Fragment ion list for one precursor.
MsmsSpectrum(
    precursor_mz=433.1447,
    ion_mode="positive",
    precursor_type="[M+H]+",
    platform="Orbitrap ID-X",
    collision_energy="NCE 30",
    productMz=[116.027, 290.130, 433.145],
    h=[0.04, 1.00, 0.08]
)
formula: C19H21FN6O3S
groups: amide; imide; tertiary amine; urea; benzene ring; piperidine; aryl fluoride
smiles: Cc1nnc(NC(=O)CN2CCC3(CC2)NC(=O)N(Cc2ccc(F)cc2)C3=O)s1
